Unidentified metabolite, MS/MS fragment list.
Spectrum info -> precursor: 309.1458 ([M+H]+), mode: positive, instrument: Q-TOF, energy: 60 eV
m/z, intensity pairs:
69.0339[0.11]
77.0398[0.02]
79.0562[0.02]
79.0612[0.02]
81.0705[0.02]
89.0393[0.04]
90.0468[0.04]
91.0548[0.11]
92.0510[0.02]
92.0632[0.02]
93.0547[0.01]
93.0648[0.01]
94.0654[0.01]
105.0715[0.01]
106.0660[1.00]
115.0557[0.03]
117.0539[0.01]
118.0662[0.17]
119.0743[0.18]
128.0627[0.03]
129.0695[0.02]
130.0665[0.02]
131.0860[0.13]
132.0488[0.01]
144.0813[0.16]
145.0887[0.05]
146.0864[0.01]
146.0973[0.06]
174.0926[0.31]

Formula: C16H16N6O
Groups: lactam; aniline nitrogen; benzene ring; pyrazole; pyrimidine
Smiles: O=C1CCCN1c1ccc(CNc2ncnc3[nH]ncc23)cc1
